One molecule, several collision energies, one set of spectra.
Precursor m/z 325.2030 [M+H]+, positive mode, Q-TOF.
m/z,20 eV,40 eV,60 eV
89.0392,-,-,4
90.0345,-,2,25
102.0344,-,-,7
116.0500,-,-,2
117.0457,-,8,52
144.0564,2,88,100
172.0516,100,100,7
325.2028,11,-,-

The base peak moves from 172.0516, C9H6N3O+, at the lowest energy to 144.0564, C8H6N3+, at the highest.
Q: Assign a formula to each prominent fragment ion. 172.0516 C9H6N3O+; 144.0564 C8H6N3+; 90.0345 C6H4N+. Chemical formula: C19H24N4O. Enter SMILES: O=C(c1cccc(-c2ncn[nH]2)c1)N(CC1CCCCC1)C1CC1. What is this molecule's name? N-(cyclohexylmethyl)-N-cyclopropyl-3-(1H-1,2,4-triazol-5-yl)benzamide.
